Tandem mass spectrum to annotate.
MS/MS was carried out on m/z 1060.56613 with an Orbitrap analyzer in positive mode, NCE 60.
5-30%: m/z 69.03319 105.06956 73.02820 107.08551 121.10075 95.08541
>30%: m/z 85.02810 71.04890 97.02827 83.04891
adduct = [M+NH4]+
precursor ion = C52H86NO21+
formula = C52H82O21
np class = Terpenoids / Triterpenoids / Oleanane triterpenoids
smiles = O(C1OCC(O)C(O)C1O)C1C(O)C(OC2CCC3(C)C(CCC4(C)C3CC=C3C5CC(=C)CCC5(C(=O)OC5OC(CO)C(O)C(O)C5O)CCC34C)C2(C)C)OC(CO)C1OC1OC(C)C(O)C(O)C1O
